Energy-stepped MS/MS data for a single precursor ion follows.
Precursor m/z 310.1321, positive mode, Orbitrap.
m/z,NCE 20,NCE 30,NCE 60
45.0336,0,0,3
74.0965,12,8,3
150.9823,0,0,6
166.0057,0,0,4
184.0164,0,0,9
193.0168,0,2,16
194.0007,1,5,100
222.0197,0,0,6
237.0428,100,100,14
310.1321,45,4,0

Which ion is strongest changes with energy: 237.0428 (C11H10ClN2O2+) at the low end, 194.0007 (C9H5ClNO2+) at the high end.
Adduct: [M+H]+
Fragments: 237.0428 C11H10ClN2O2+; 194.0007 C9H5ClNO2+; 193.0168 C9H6ClN2O+; 74.0965 C4H12N+
Formula: C15H20ClN3O2
Smiles: CCN(CC)CCNC(=O)c1cc(C#N)c(Cl)cc1OC
